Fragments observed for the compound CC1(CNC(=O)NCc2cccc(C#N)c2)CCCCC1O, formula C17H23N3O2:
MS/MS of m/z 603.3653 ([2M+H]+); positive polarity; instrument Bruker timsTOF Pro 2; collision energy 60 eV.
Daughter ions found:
dominant, over 30% | 284.176 [C17H22N3O+] 176.083 [C9H10N3O+] 126.129 [C8H16N+] 109.102 [C8H13+]
intermediate, 5 to 30% | 190.098 [C10H12N3O+] 188.082 [C10H10N3O+] 144.139 [C8H18NO+] 133.078 [C8H9N2+] 116.050 [C8H6N+]
minor, up to 5% | 152.107 [C9H14NO+]
